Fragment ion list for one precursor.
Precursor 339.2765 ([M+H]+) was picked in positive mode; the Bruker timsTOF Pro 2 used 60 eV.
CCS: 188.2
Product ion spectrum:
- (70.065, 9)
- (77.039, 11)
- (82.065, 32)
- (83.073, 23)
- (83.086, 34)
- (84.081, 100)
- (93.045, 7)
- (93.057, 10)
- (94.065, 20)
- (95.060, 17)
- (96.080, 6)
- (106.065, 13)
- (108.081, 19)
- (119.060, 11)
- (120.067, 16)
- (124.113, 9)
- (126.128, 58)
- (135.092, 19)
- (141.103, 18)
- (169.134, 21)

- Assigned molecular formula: C18H34N4O2
- Give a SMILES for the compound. CCN(CC)C1CCN(C(=O)C(=O)NC2CCN(C)CC2(C)C)C1
- Any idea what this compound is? 2-[3-(diethylamino)pyrrolidin-1-yl]-2-oxo-N-(1,3,3-trimethylpiperidin-4-yl)acetamide
